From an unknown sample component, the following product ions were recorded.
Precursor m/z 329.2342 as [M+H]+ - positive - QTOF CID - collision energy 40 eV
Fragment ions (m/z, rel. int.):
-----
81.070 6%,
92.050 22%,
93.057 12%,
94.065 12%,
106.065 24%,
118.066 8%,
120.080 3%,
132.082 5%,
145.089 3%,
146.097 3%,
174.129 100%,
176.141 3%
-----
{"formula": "C19H28N4O", "smiles": "CC(C)Cc1noc(CNC(c2cccnc2)C2CCCCC2)n1"}
